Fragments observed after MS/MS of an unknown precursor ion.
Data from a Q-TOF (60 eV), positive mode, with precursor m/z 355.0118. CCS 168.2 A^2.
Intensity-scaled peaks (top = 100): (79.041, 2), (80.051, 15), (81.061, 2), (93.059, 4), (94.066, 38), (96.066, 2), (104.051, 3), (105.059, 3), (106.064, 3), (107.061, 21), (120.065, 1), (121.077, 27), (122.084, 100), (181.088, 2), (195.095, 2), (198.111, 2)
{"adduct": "[M+H]+", "formula": "C14H15BrN2O2S", "smiles": "Cc1ccc(S(=O)(=O)Nc2c(C)ccnc2C)c(Br)c1", "name": "2-bromo-N-(2,4-dimethylpyridin-3-yl)-4-methylbenzene-1-sulfonamide"}
